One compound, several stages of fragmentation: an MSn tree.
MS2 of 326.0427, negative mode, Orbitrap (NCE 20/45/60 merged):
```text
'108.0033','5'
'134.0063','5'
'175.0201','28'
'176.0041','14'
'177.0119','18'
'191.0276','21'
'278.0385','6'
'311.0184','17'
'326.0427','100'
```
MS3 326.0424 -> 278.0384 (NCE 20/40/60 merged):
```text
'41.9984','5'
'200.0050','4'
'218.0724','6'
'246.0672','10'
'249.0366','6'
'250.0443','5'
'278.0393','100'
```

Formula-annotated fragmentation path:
C16H12N3OS2- -(CH4S)-> C15H8N3OS-
So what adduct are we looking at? [M-H]-. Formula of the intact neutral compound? C16H13N3OS2. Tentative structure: CSc1cccc(C(=O)Nc2nc(-c3ccccn3)cs2)c1.
